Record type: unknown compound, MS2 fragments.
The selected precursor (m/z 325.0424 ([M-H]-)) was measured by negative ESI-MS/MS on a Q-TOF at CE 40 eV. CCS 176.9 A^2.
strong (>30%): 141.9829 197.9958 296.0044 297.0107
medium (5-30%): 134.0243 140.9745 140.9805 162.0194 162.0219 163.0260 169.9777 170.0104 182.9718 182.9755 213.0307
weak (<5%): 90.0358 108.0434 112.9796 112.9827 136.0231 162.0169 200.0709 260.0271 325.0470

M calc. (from [M-H]-): 325.0424 + 1.0073 = 326.0497 Da
The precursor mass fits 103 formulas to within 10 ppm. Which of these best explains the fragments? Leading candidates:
C10H16FN2O5PS -1.5 ppm, 99%
C14H15ClN2O3S +1.5 ppm, 99%
C13H15N2O4PS +2.0 ppm, 99%
No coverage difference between C14H15ClN2O3S and C13H15N2O4PS was observed; formula = C14H15ClN2O3S (+1.5 ppm, RDBE 8).
Reading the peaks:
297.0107 C12H10ClN2O3S-, loss of ethylene (C2H4)
296.0044 C12H9ClN2O3S-, loss of C2H5
197.9958 C8H5ClNO3-, loss of C6H9NS
169.9777 C7H3ClO3-, loss of C7H11N2S
162.0194 C8H4NO3-, loss of C6H10ClNS
141.9829 C6H3ClO2-, loss of C8H11N2OS
140.9745 C6H2ClO2-, loss of C8H12N2OS
Match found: C14H15ClN2O3S / CCOc1cc(C(=O)N(C)Cc2nccs2)cc(Cl)c1O
